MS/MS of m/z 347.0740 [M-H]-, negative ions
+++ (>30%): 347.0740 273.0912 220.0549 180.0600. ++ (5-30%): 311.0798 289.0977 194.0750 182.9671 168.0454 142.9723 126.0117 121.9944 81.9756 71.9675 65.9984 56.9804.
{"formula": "C16H17ClN4OS", "fragments": "220.0549 C10H10N3OS-, 180.0600 C8H10N3S-, 126.0117 C6H5ClN-", "rdbe": "10", "smiles": "O=C(CSc1ccc(N2CCCC2)nn1)Nc1ccc(Cl)cc1", "name": "N~1~-(4-CHLOROPHENYL)-2-{[6-(1-PYRROLIDINYL)-3-PYRIDAZINYL]SULFANYL}ACETAMIDE", "instrument": "Orbitrap ID-X, MSn scans merged into one pseudo-MS2", "collision_energy": "merged NCE 20/30/40/60"}
